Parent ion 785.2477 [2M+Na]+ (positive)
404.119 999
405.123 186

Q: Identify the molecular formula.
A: C21H17F2N3O2
Q: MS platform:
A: Bruker timsTOF Pro 2
Q: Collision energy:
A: 40 eV
Q: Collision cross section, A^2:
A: 284.5
